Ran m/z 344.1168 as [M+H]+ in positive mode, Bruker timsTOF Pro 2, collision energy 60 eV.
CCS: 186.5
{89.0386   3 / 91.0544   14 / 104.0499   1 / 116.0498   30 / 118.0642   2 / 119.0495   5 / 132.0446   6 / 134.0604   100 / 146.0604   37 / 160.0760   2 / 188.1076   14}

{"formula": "C18H18ClN3O2", "fragments": "188.1076 C12H14NO+, 146.0604 C9H8NO+, 134.0604 C8H8NO+, 132.0446 C8H6NO+, 119.0495 C8H7O+, 116.0498 C8H6N+, 91.0544 C7H7+", "rdbe": "11", "smiles": "CC(C)C(C(=O)Nc1cncc(Cl)c1)N1Cc2ccccc2C1=O"}
